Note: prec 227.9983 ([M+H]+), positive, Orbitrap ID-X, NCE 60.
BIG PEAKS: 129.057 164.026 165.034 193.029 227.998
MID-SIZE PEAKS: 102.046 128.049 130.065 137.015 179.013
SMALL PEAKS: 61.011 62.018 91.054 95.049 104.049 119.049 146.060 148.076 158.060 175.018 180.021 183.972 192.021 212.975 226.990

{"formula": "C10H7Cl2NO", "smiles": "Cc1ccc2c(Cl)cc(Cl)c(O)c2n1", "name": "Chlorquinaldol"}
